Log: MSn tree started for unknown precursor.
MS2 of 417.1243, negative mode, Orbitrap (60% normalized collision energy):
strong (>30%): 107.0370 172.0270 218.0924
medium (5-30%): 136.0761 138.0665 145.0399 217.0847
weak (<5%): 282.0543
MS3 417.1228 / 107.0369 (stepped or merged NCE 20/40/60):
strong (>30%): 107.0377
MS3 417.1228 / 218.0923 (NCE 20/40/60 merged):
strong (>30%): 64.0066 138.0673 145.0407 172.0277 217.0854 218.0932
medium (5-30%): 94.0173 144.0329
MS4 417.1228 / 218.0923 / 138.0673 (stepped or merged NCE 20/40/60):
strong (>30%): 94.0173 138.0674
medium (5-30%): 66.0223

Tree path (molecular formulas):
C19H21N4O5S-, minus C8H9NO3S gives C11H12N3O2-, minus C5H4O gives C6H8N3O-
1. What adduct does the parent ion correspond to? [M-H]-
2. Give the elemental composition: C19H22N4O5S
3. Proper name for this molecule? 5-{4-[(4-ETHOXYPHENYL)SULFAMOYL]-5-METHYLFURAN-2-YL}-N,N-DIMETHYL-1H-PYRAZOLE-4-CARBOXAMIDE
4. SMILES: c1(NS(=O)(=O)c2cc(-c3[nH]ncc3C(=O)N(C)C)oc2C)ccc(OCC)cc1
